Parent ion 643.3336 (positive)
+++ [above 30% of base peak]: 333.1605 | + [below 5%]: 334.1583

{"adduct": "[2M+Na]+", "formula": "C16H26N2O2S", "precursor_ion": "C32H52N4NaO4S2+", "rdbe": "5", "instrument": "Bruker timsTOF Pro 2", "collision_energy": "stepped 20/40/60 eV", "ccs": "253.0"}
